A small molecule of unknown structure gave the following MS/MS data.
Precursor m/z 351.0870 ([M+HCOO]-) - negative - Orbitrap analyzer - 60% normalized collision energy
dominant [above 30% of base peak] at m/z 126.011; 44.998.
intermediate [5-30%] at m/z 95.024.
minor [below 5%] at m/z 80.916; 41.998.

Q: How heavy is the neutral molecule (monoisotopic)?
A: 306.0884
Q: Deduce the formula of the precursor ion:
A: C15H16ClN4O4-
Q: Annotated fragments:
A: 95.024 C4H3N2O-
Q: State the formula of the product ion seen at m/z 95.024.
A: C4H3N2O-
Q: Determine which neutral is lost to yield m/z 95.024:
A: C11H13ClN2O3
Q: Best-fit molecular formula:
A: C14H15ClN4O2
Q: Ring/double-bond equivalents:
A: 9
Q: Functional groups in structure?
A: urea, benzene ring, aryl chloride
Q: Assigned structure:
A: O=C(NCCCn1ncccc1=O)Nc1ccc(Cl)cc1
